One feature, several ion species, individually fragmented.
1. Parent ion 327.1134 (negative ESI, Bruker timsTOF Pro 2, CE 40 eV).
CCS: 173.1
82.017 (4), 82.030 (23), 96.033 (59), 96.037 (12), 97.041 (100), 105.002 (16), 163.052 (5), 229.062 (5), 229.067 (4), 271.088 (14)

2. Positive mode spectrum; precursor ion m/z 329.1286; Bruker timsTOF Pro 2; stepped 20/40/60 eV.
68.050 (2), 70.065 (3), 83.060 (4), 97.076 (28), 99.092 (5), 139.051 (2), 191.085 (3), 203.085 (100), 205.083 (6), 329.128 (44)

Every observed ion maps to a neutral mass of 328.1207 from 327.1134 as [M-H]-; 328.1213 from 329.1286 as [M+H]+.
Formula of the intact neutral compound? C13H20N4O4S. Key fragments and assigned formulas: from the [M+H]+ precursor, 203.085 C8H15N2O2S+, 191.085 C7H15N2O2S+, 99.092 C5H11N2+, 97.076 C5H9N2+, 83.060 C4H7N2+. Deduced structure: c1(NC(=O)CN2CCN(S(=O)(=O)C3CC3)CC2)cc(C)on1.
